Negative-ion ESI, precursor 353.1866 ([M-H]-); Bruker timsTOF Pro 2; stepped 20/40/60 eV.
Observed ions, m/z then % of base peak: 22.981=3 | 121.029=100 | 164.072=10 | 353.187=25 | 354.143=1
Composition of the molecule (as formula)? C21H26N2O3
Note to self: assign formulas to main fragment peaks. 164.072 C9H10NO2-; 121.029 C7H5O2-
Structure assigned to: 8-hydroxy-N-[2-methyl-2-(2-methylphenyl)propyl]-2,3,4,5-tetrahydro-1,4-benzoxazepine-4-carboxamide
Resolved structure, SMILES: Cc1ccccc1C(C)(C)CNC(=O)N1CCOc2cc(O)ccc2C1
